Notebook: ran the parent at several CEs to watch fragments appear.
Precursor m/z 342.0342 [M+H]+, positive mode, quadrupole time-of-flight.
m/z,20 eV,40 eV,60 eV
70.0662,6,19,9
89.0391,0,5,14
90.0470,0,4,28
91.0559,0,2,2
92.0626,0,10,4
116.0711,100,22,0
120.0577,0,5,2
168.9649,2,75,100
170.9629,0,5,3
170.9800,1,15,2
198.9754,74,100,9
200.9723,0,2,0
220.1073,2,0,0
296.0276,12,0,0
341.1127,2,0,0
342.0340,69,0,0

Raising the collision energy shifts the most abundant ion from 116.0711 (C5H10NO2+) to 168.9649 (C7H6Br+).
{"fragments": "296.0276 C13H15BrNO2+, 198.9754 C8H8BrO+, 170.9800 C7H8Br+, 168.9649 C7H6Br+, 116.0711 C5H10NO2+, 92.0626 C7H8+, 90.0470 C7H6+, 89.0391 C7H5+", "formula": "C14H16BrNO4", "smiles": "COc1ccc(Br)cc1CC(=O)N1CCCC1C(=O)O"}
